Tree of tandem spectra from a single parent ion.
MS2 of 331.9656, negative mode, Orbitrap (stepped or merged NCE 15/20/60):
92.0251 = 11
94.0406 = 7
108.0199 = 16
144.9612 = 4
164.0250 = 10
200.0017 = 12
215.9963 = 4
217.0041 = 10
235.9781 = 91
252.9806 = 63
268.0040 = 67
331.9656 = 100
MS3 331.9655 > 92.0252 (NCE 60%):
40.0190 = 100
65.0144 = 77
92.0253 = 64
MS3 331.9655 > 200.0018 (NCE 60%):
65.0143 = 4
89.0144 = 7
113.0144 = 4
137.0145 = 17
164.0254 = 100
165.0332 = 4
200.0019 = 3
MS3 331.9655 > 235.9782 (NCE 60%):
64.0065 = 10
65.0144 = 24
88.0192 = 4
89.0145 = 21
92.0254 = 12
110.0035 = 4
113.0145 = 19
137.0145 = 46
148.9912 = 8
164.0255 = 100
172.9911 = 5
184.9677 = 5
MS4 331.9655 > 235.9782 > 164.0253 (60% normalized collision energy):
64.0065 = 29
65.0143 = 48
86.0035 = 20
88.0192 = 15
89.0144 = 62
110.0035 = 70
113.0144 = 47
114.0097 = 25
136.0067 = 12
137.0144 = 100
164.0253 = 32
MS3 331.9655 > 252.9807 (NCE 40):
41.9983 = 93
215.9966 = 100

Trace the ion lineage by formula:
C11H8Cl2N3O3S- -(C7H6Cl2O3S)-> C4H2N3-
Ion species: [M-H]-
What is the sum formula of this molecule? C11H9Cl2N3O3S
Structure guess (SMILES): COc1nccnc1NS(=O)(=O)c1cccc(Cl)c1Cl
